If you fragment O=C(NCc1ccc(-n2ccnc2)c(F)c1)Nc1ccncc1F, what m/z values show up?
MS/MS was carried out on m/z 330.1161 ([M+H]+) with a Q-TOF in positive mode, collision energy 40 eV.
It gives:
113.052 52
148.057 7
163.067 4 C9H8FN2+
175.067 6 C10H8FN2+
176.075 35
192.094 46
218.073 100 C11H9FN3O+
CCS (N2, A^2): 186.3
